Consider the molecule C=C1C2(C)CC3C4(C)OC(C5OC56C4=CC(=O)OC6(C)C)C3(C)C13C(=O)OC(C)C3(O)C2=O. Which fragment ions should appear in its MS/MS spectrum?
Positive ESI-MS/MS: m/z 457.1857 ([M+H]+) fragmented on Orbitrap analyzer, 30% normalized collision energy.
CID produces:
+++ (>30%): 173.096; 179.071; 187.111; 191.070; 215.107; 261.113; 379.154; 393.171; 395.186; 439.175
